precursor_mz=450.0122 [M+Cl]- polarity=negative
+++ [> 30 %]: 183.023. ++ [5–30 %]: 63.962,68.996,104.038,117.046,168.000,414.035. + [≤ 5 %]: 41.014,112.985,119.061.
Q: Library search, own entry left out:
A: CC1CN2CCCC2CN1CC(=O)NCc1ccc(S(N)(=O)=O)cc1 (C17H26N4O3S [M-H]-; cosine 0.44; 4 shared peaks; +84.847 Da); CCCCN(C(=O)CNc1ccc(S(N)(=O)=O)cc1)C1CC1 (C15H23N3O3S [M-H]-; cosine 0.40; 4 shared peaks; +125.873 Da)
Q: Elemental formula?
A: C16H18ClN3O4S2
Q: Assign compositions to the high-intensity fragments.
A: 414.035 C16H17ClN3O4S2-, 183.023 C7H7N2O2S-, 117.046 C7H5N2-, 63.962 O2S-
Q: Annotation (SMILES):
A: CN1c2ccccc2N(CCNS(=O)(=O)Cc2ccc(Cl)cc2)S1(=O)=O
Q: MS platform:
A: Orbitrap ID-X, MSn scans merged into one pseudo-MS2
Q: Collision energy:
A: merged NCE 15/20/40/60
